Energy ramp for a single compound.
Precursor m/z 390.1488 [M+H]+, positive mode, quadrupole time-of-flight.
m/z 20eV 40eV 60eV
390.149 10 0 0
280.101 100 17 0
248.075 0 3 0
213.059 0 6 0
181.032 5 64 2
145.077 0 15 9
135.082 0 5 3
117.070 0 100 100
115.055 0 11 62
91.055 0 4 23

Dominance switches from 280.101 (C14H18NO3S+) to 117.070 (C9H9+) across the collision energy range.
1. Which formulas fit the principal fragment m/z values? 280.101 C14H18NO3S+, 181.032 C9H9O2S+, 145.077 C9H9N2+, 117.070 C9H9+, 115.055 C9H7+, 91.055 C7H7+
2. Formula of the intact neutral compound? C19H23N3O4S
3. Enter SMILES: COC1CC(c2nc(C3CC3)no2)N(S(=O)(=O)c2ccc3c(c2)CCC3)C1
